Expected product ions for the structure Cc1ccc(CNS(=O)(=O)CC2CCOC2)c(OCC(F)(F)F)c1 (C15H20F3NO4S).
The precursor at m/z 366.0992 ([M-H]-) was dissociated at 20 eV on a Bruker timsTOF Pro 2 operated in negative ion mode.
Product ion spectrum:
366.0990,999 C15H19F3NO4S-; 149.0280,575 C5H9O3S-; 306.0809,325 C15H16NO4S-; 160.0569,259; 242.1190,206; 226.0349,124; 147.0123,108 C5H7O3S-; 326.0869,104 C15H17FNO4S-; 194.0980,90; 346.0934,90 C15H18F2NO4S-; 122.0606,59; 212.1080,54
Ion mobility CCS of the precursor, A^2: 198.9
